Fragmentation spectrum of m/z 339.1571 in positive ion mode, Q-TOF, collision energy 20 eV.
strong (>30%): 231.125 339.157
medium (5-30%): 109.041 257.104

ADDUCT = [M+H]+
FORMULA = C17H18N6O2
RDBE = 12
SMILES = Cc1[nH]ncc1C(=O)N1CCC(c2nc(-c3ccccn3)no2)CC1
NAME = 2-{5-[1-(5-methyl-1H-pyrazole-4-carbonyl)piperidin-4-yl]-1,2,4-oxadiazol-3-yl}pyridine
